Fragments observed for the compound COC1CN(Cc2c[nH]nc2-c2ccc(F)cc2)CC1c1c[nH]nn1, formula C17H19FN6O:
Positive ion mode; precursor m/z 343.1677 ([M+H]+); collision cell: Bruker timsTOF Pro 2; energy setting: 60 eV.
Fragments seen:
m/e | Abundance
80.0497 | 46
82.0653 | 20
92.0498 | 28
94.0656 | 11
95.0293 | 17
101.0388 | 23
121.0454 | 45
128.0501 | 27
133.0763 | 15
134.0405 | 17
135.0483 | 18
137.0824 | 21
145.0766 | 40
146.0409 | 18
146.0752 | 9
148.0565 | 100
158.0405 | 80
160.0877 | 55
175.0672 | 37
180.0938 | 45
CCS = 176.4
